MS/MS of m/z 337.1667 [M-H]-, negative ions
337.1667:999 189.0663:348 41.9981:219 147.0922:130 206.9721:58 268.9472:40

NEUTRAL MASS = 338.1743
FORMULA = C19H22N4O2
PRECURSOR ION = C19H21N4O2-
DIAGNOSTIC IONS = 41.9981 = cyanate
SMILES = CCNC(=O)c1ccc(NC(=O)N2CCCC2c2cccnc2)cc1
INSTRUMENT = Orbitrap ID-X
COLLISION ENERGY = NCE 20%
